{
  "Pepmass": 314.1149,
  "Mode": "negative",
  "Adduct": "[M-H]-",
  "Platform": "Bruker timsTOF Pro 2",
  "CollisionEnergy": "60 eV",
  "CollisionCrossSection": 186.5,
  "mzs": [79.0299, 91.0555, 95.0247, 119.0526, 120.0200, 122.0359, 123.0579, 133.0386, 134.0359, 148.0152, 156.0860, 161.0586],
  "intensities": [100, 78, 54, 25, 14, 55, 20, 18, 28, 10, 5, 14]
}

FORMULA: C16H17N3O4
GROUPS: carboxylic acid, amide, alcohol, benzene ring
SMILES: CC(NC(=O)c1cnc(C(=O)O)cn1)C(O)Cc1ccccc1
